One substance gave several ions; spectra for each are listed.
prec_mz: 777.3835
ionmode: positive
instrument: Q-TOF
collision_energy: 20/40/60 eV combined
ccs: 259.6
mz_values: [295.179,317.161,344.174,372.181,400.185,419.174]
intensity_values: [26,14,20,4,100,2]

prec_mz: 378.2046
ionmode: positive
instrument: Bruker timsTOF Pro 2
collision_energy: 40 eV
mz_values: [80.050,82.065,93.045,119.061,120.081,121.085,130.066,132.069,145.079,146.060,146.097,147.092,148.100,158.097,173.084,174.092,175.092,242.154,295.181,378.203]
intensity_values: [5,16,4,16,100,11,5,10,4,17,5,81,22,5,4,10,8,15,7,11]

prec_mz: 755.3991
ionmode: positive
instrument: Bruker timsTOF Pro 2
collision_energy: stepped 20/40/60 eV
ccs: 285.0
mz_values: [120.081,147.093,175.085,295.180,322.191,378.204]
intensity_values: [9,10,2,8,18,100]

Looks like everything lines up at 377.1971 from 777.3835 as [2M+Na]+, 377.1973 from 378.2046 as [M+H]+, 377.1959 from 755.3991 as [2M+H]+ neutral.
FORMULA: C20H23N7O
FRAGMENTS: from the [2M+Na]+ precursor, 400.185 C20H23N7NaO+
SMILES: Cc1cccc2c1N(C(=O)C1CCN(c3ccc4nnnn4n3)CC1)CCC2
NAME: 8-methyl-1-(1-{[1,2,3,4]tetrazolo[1,5-b]pyridazin-6-yl}piperidine-4-carbonyl)-1,2,3,4-tetrahydroquinoline
